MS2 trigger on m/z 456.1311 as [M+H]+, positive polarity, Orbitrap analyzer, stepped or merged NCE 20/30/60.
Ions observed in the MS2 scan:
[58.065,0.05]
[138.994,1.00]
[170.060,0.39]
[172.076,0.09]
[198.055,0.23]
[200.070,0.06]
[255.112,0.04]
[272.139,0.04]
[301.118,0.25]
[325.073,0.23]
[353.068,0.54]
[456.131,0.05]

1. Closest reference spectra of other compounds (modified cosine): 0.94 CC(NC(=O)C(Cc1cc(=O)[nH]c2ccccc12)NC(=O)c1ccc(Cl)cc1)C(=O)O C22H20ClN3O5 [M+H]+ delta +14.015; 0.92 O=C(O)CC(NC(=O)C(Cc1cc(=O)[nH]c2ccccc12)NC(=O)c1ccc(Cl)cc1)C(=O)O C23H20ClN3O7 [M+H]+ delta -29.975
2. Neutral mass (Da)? 455.1248
3. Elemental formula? C23H22ClN3O5
4. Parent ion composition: C23H23ClN3O5+
5. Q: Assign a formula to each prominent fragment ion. 353.068 C19H14ClN2O3+, 170.060 C11H8NO+, 138.994 C7H4ClO+
6. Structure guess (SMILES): CCC(NC(=O)C(Cc1cc(=O)[nH]c2ccccc12)NC(=O)c1ccc(Cl)cc1)C(=O)O
